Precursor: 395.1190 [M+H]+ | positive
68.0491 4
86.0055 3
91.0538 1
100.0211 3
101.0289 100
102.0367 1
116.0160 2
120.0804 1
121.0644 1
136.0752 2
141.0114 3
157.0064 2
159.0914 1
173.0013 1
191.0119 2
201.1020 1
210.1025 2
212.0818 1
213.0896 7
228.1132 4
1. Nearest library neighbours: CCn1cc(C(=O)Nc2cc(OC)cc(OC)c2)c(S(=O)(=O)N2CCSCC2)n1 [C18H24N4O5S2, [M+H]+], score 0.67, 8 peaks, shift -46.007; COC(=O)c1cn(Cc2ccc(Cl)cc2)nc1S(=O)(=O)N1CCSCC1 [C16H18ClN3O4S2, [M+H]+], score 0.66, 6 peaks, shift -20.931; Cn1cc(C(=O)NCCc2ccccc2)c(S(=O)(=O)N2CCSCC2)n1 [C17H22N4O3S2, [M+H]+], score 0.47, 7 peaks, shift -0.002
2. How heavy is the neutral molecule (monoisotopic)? 394.1133
3. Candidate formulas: C10H16F6N8S (-1.4 ppm), C17H22N4O3S2 (-4.1 ppm), C11H20FN8O3PS (+4.2 ppm); 94 CHNOPSFCl formulas within 5 ppm
4. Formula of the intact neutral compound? C17H22N4O3S2
5. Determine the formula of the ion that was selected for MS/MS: C17H23N4O3S2+
6. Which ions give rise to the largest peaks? 228.1132 C13H14N3O+; 213.0896 C12H11N3O+; 101.0289 C4H7NS+; 68.0491 C4H6N+
7. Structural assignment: Cc1cc(C)cc(NC(=O)c2cn(C)nc2S(=O)(=O)N2CCSCC2)c1
8. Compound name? N-(3,5-DIMETHYLPHENYL)-1-METHYL-3-(THIOMORPHOLINE-4-SULFONYL)-1H-PYRAZOLE-4-CARBOXAMIDE
9. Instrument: Orbitrap ID-X
10. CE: NCE 60
